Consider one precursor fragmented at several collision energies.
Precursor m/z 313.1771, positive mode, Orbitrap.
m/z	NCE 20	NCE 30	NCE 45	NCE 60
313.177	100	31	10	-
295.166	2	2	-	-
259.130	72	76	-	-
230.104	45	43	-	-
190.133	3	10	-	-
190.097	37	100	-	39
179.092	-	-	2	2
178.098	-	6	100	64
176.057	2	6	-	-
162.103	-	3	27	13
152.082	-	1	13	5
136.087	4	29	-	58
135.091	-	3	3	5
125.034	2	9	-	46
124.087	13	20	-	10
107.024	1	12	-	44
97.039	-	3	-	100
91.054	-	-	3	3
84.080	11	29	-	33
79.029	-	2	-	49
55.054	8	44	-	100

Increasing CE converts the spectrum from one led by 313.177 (C16H21N6O+) to one led by 55.054 (C4H7+).
Note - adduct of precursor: [M+H]+. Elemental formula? C16H20N6O. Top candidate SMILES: O=C(c1cnccn1)N1CCCCC1c1nncn1CC1CC1. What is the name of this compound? 2-{2-[4-(CYCLOPROPYLMETHYL)-4H-1,2,4-TRIAZOL-3-YL]PIPERIDINE-1-CARBONYL}PYRAZINE.
